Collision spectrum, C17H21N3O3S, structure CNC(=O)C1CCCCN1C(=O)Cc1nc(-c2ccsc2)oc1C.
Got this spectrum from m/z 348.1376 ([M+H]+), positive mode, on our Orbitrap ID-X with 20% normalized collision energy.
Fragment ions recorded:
ions = [(84.0806,9,"C5H10N+"),(289.1008,100,"C15H17N2O2S+"),(317.0957,57,"C16H17N2O3S+")]
